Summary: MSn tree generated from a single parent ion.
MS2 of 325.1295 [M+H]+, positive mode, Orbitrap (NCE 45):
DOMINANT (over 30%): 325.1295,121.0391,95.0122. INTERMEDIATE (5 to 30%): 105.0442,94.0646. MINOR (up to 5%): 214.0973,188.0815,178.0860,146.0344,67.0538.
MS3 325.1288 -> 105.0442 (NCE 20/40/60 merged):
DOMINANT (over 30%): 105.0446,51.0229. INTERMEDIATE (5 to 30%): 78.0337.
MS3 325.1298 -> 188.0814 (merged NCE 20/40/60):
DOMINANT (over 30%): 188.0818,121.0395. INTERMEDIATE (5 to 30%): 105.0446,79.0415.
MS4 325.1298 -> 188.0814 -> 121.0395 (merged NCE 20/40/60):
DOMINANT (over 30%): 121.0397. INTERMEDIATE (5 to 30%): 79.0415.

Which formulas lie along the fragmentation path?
C17H17N4O3+ -(C11H12N2O3)-> C6H5N2+
C17H17N4O3+ -(C7H7NO2)-> C10H10N3O+ -(C4H5N)-> C6H5N2O+
1. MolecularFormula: C17H16N4O3
2. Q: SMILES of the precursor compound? O=C(c1ccco1)N1CCCC(c2nc(-c3ccncc3)no2)C1
